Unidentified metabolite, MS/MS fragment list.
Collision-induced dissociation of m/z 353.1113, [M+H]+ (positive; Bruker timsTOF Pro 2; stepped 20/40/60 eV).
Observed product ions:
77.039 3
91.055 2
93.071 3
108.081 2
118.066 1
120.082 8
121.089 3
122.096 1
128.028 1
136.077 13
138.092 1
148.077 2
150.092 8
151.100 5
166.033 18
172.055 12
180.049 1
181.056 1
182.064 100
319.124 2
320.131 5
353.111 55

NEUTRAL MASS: 352.1028
PRECURSOR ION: C15H21N4O2S2+
FRAGMENTS: 182.064 C9H12NOS+; 172.055 C6H10N3OS+; 166.033 C8H8NOS+; 150.092 C9H12NO+; 136.077 C8H10NO+; 121.089 C8H11N+; 120.082 C8H10N+
FORMULA: C15H20N4O2S2
RDBE: 8
GROUPS: methoxy, thioether, pyridine, morpholine
SMILES: COc1c(C)cnc(CSc2nnc(N3CCOCC3)s2)c1C
